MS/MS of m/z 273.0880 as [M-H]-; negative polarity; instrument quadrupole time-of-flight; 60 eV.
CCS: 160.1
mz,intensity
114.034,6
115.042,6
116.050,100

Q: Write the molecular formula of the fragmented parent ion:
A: C14H13N2O4-
Q: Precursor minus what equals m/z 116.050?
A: C6H7NO4
Q: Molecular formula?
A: C14H14N2O4
Q: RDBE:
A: 9
Q: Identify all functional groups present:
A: carboxylic acid; amide; benzene ring; indole; morpholine
Q: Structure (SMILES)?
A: O=C(O)C1COCCN1C(=O)c1cccc2cc[nH]c12
